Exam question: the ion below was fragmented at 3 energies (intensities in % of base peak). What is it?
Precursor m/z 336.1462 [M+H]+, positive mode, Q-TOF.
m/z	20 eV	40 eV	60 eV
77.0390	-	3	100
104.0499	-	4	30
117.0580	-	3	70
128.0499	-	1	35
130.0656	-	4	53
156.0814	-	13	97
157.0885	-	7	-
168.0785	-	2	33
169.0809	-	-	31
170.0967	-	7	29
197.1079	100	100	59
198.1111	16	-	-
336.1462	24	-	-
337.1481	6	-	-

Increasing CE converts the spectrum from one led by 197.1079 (C13H13N2+) to one led by 77.0390 (C6H5+).
{"formula": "C18H17N5O2", "smiles": "O=C(NCc1nn(-c2ccccc2)c2c1CCC2)c1ccc(=O)[nH]n1", "name": "6-oxo-N-({1-phenyl-1H,4H,5H,6H-cyclopenta[c]pyrazol-3-yl}methyl)-1,6-dihydropyridazine-3-carboxamide"}
